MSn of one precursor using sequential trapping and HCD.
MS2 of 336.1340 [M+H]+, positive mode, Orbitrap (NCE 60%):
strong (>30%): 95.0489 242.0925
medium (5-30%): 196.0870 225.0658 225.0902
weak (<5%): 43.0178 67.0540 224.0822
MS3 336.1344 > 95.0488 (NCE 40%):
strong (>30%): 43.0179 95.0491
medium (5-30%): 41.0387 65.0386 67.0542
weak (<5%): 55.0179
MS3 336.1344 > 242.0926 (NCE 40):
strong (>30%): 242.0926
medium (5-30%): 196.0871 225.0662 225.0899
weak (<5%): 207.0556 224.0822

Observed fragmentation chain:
C19H18N3O3+ -(C13H11N3O2)-> C6H7O+
C19H18N3O3+ -(C6H6O)-> C13H12N3O2+
Formula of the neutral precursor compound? C19H17N3O3. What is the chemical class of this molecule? Organoheterocyclic compounds > Diazanaphthalenes > Benzodiazines. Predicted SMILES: Cc1ccc(CNc2ncnc3ccc(-c4ccc(CO)o4)cc23)o1.
